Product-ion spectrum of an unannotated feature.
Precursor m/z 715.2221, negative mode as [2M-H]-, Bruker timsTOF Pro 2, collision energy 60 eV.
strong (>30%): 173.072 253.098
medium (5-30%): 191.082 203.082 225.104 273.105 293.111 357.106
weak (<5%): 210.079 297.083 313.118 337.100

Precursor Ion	C32H33F6N4O8-
Formula	C16H17F3N2O4
Rdbe	8
Smiles	C(=O)(O)C1CN(C(=O)c2ccc(CNC(C)=O)cc2)CC1C(F)(F)F
